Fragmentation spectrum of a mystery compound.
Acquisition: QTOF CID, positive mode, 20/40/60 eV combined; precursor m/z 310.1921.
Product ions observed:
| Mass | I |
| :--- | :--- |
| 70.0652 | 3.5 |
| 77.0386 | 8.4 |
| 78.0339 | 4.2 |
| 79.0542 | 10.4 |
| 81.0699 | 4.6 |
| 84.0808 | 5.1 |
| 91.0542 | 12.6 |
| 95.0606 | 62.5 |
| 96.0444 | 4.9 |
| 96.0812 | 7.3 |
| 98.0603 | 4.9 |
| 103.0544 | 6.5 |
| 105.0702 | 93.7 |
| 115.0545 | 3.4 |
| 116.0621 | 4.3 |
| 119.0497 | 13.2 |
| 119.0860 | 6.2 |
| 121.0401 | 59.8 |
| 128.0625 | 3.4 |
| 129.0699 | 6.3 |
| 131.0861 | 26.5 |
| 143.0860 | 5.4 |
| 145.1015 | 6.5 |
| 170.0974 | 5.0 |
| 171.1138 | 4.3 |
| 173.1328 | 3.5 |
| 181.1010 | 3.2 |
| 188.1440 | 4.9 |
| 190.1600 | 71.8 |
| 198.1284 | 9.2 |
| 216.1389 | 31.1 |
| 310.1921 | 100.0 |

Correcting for [M+H]+, the parent compound comes out at 310.1921 - 1.0073 = 309.1848 Da.
Candidates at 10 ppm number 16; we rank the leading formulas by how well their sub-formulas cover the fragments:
C19H23N3O +2.3 ppm, 99%
C16H24FN3O2 -1.4 ppm, 97%
C16H27N3OS -8.6 ppm, 96%
C12H20FN9 +7.3 ppm, 76%
Given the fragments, C19H23N3O is the most plausible formula (+2.3 ppm; RDBE 10).
Peak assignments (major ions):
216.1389 C14H18NO+, loss of C5H6N2
198.1284 C14H16N+, loss of C5H8N2O
190.1600 C13H20N+, loss of C6H4N2O
131.0861 C10H11+, loss of C9H13N3O
121.0401 C6H5N2O+, loss of C13H19N
105.0702 C8H9+, loss of C11H15N3O
95.0606 C5H7N2+, loss of C14H17NO
91.0542 C7H7+, loss of C12H17N3O; benzyl/tropylium
79.0542 C6H7+, loss of C13H17N3O
The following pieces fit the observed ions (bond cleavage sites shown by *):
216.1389 *C(=O)N1CCCCCC1c1cccc(C)c1
190.1600 *N1CCCCCC1c1cccc(C)c1
131.0861 *CCC(*)c1cccc(C)c1
121.0401 *C(=O)Nc1ccncc1
Verdict: 2-(3-methylphenyl)-N-(pyridin-4-yl)azepane-1-carboxamide, formula C19H23N3O, SMILES Cc1cccc(C2CCCCCN2C(=O)Nc2ccncc2)c1.
